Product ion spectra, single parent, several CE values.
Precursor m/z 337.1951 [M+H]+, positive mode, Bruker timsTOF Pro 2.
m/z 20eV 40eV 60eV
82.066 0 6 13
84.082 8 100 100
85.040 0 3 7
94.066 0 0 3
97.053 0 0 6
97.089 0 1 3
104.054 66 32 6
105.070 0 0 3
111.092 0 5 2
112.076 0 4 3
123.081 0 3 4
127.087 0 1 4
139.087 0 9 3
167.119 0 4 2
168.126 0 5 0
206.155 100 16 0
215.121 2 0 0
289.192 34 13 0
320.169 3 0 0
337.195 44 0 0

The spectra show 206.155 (C13H20NO+) as the strongest signal at low energy, with 84.082 (C5H10N+) taking its place at high energy.
formula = C18H28N2O2S
smiles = C1CC(Oc2cc(C)ccc2C)CCN1C(=O)C(N)CCSC
